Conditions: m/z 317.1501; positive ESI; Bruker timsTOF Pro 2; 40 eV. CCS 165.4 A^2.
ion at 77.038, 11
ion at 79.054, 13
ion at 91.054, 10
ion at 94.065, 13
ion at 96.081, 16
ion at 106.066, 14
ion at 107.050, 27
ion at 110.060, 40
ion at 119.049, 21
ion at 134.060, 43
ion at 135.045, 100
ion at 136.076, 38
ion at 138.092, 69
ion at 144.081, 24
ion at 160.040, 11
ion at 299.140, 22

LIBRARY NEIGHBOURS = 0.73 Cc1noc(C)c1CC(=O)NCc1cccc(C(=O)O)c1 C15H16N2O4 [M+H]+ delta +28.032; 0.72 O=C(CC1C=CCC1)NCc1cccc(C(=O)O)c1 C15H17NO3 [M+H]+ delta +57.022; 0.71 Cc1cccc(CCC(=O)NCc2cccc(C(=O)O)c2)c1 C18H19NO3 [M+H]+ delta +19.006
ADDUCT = [M+H]+
FORMULA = C17H20N2O4
FRAGMENTS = 138.092 C8H12NO+, 136.076 C8H10NO+, 135.045 C8H7O2+, 134.060 C8H8NO+, 110.060 C6H8NO+
SMILES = C(=O)(NCc1cccc(C(=O)O)c1)C(C)Cc1c(C)noc1C
